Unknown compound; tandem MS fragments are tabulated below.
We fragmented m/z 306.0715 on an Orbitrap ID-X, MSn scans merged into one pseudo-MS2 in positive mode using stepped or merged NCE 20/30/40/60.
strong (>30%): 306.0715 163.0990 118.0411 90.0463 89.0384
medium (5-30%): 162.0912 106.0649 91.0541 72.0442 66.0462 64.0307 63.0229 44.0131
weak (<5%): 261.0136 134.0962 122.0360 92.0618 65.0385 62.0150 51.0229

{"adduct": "[M+H]+", "formula": "C16H16ClNOS", "smiles": "CCNC(=O)c1ccc(CSc2ccc(Cl)cc2)cc1"}
